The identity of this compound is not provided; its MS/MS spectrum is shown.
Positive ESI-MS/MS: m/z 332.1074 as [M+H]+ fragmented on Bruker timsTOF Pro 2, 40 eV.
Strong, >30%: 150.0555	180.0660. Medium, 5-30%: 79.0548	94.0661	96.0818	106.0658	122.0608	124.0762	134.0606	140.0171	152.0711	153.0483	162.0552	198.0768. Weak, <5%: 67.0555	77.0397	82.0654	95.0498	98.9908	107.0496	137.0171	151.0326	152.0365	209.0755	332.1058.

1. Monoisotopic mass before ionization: 331.0991
2. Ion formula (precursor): C16H18N3O3S+
3. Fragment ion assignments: 180.0660 C9H10NO3+; 152.0711 C8H10NO2+; 150.0555 C8H8NO2+; 134.0606 C8H8NO+; 124.0762 C7H10NO+; 122.0608 C7H8NO+; 106.0658 C7H8N+; 94.0661 C6H8N+
4. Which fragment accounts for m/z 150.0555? C8H8NO2+
5. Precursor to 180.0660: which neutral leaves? C7H8N2S
6. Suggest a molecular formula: C16H17N3O3S
7. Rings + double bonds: 10
8. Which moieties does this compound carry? amide, thioether, pyridine
9. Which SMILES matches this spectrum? n1cccc2c1SCCN2C(=O)c1coc(C2CCOCC2)n1
